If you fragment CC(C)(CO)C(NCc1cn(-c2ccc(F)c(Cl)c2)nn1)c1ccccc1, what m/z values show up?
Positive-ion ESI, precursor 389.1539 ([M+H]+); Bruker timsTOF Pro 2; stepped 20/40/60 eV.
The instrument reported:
91.055 -- 38; 103.055 -- 5; 105.071 -- 74; 119.086 -- 6; 126.035 -- 6; 145.102 -- 11; 146.041 -- 12; 147.048 -- 12; 163.112 -- 6 C11H15O+; 182.018 -- 96; 227.050 -- 100 C9H9ClFN4+; 389.155 -- 35 C20H23ClFN4O+
